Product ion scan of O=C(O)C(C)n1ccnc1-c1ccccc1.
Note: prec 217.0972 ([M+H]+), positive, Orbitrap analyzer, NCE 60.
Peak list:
MZ	42.0337	91.0538	104.0491	117.0569	118.0647	144.0678	145.0756	171.0913
Abundance	9	14	34	22	9	19	100	12
annotation	-	-	-	-	-	C9H8N2+	C9H9N2+	C11H11N2+
